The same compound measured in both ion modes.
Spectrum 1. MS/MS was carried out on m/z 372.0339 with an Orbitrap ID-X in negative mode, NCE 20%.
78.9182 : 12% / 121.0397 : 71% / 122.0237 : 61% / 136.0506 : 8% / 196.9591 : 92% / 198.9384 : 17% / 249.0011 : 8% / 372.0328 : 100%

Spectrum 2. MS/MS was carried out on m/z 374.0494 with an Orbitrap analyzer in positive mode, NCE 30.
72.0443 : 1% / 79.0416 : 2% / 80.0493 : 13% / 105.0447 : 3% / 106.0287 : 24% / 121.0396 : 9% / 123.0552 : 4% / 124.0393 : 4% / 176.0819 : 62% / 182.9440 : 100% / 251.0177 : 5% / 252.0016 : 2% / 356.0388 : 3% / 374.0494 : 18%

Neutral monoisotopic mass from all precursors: 373.0412 from 372.0339 as [M-H]-; 373.0421 from 374.0494 as [M+H]+.
formula: C17H16BrN3O2
fragments: from the [M+H]+ precursor, 182.9440 C7H4BrO+, 176.0819 C9H10N3O+, 121.0396 C6H5N2O+, 106.0287 C6H4NO+, 80.0493 C5H6N+
smiles: CCC1=NN(C(=O)c2ccncc2)C(O)(c2ccc(Br)cc2)C1
